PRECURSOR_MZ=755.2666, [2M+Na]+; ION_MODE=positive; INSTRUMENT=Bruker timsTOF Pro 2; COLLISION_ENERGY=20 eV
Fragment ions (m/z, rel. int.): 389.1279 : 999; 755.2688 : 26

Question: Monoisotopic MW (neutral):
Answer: 366.1380
Question: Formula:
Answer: C21H19FN2O3
